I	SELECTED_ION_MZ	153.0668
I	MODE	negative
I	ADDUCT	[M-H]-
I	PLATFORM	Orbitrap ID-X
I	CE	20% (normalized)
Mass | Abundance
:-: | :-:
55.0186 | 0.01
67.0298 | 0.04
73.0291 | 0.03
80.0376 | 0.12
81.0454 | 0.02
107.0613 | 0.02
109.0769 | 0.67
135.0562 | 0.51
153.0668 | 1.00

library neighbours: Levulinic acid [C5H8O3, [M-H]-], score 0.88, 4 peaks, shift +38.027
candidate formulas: C7H10N2O2 (-1.0 ppm)
formula: C7H10N2O2
smiles: CC(Cc1cnc[nH]1)C(=O)O
